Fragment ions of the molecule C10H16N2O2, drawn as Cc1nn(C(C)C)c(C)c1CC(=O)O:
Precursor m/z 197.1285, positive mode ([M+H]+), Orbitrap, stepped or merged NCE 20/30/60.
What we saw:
155.0814 100 C7H11N2O2+
109.0758 86 C6H9N2+
197.1283 74 C10H17N2O2+
68.0492 15
141.0656 13 C6H9N2O2+
86.0032 6
42.0337 5
